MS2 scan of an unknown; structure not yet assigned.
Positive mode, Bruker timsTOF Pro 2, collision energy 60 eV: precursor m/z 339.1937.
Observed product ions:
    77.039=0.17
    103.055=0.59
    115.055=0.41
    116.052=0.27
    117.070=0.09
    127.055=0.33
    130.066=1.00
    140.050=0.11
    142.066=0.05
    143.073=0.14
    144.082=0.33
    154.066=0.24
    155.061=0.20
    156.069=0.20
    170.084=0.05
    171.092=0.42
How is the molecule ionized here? [M+H]+. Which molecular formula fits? C18H22N6O. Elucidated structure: Cn1cc(CN2CCC(O)(Cn3ccnn3)C2)c(-c2ccccc2)n1. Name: 1-[(1-methyl-3-phenyl-1H-pyrazol-4-yl)methyl]-3-[(1H-1,2,3-triazol-1-yl)methyl]pyrrolidin-3-ol.
